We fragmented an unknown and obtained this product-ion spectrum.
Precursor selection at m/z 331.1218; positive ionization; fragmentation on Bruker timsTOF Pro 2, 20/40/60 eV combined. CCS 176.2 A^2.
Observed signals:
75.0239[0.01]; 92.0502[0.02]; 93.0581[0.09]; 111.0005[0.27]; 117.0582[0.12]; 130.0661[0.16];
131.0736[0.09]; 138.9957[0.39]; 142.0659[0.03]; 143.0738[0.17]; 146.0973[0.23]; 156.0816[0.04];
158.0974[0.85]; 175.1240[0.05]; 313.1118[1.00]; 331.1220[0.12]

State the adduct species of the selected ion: [M+H]+. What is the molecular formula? C18H19ClN2O2. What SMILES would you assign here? O=C(c1cccc(Cl)c1)N1CCC(O)(Cc2ccccn2)CC1.
